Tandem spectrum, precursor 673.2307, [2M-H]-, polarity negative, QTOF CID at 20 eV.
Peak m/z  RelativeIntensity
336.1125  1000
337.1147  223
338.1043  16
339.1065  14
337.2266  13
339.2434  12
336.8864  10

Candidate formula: C16H20ClN3O3. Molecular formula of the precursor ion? C32H39Cl2N6O6-. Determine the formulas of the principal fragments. 336.1125 C16H19ClN3O3-.
